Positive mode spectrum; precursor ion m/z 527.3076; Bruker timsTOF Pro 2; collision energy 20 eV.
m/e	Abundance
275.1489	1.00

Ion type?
[2M+Na]+
What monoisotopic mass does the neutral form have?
252.1586
Best-fit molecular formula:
C12H20N4O2
Key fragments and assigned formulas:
275.1489 C12H20N4NaO2+
